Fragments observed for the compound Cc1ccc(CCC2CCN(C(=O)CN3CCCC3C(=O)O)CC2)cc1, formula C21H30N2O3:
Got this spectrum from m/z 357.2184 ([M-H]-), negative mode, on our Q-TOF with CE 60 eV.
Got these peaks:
82.067/13 C5H8N-,98.026/13 C4H4NO2-,108.044/2 C6H6NO-,110.063/3 C6H8NO-,126.057/100 C6H8NO2-.
